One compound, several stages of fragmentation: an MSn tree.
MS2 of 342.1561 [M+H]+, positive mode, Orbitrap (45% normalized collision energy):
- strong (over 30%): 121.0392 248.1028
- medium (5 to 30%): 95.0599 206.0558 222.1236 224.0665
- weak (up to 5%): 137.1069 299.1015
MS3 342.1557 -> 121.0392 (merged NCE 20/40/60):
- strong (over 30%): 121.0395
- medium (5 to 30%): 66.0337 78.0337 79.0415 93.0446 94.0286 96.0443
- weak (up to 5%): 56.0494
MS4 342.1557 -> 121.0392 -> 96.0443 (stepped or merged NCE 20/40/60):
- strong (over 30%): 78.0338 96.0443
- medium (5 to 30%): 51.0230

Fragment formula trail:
C17H20N5O3+ -(C11H15N3O2)-> C6H5N2O+
Q: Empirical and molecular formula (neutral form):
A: C17H19N5O3
Q: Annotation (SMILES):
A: CCCn1c(C(=O)Nc2cccnc2)cc2c(=O)n(C)c(=O)n(C)c21
